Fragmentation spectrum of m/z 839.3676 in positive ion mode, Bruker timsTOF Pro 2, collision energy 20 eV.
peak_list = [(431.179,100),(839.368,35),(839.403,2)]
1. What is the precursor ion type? [2M+Na]+
2. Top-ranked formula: C19H23F3N6O
